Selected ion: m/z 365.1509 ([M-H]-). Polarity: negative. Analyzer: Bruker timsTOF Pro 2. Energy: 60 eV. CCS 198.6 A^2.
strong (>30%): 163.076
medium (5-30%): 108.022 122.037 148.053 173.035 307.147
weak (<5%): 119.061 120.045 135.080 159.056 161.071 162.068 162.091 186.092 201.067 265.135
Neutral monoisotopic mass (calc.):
366.1580
What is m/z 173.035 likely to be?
C9H5N2O2-
Elemental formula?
C21H22N2O4
Unsaturation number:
12
Proposed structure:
CC1(C)Cc2cccc(OCC(=O)Nc3ccc4c(c3)NC(=O)CC4)c2O1
